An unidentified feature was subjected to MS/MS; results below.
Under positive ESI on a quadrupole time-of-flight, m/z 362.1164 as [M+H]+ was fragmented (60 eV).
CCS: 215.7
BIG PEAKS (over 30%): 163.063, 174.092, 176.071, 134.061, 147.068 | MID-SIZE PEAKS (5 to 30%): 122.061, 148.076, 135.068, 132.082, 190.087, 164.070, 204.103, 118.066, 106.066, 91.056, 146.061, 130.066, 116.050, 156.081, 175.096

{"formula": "C19H20ClNO4", "smiles": "Cc1ccc(Cl)c(OCC(O)COc2ccc3c(c2)CCC(=O)N3)c1"}
